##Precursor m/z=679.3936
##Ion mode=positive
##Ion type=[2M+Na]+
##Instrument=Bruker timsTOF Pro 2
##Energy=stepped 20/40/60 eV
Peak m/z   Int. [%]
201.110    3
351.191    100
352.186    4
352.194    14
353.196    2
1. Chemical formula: C17H24N6O
2. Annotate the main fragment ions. 351.191 C17H24N6NaO+
